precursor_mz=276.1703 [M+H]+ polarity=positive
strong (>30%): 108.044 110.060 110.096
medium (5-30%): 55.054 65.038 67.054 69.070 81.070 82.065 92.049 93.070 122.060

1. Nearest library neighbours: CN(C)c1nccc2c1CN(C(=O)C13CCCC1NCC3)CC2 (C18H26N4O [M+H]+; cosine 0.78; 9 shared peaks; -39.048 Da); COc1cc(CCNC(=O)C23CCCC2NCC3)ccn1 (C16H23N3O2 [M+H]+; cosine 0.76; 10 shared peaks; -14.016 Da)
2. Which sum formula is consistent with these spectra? C15H21N3O2
3. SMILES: c1ccc(COCC(=O)NC23CCCC2NCC3)nc1
4. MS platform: Orbitrap ID-X
5. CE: NCE 60%
